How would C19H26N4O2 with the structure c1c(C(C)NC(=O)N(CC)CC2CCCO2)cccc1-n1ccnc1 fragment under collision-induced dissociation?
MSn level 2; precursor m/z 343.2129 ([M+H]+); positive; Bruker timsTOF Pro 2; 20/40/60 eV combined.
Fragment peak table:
214.098 999
343.213 520
171.091 488
130.123 417
144.069 274
85.065 48
170.072 46
156.069 32
112.112 28
CCS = 188.5
